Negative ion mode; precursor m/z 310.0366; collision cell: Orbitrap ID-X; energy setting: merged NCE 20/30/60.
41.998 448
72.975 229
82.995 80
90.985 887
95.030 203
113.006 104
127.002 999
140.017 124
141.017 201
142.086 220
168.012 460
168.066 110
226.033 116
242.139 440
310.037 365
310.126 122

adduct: [M-H]-
formula: C14H14FNO2S2
fragments: 168.012 C7H6NO2S-; 127.002 C6H4FS-; 95.030 C6H4F-; 72.975 C2HOS-; 41.998 CNO-
smiles: Fc1ccc(SCC(=O)NCC(O)c2ccsc2)cc1
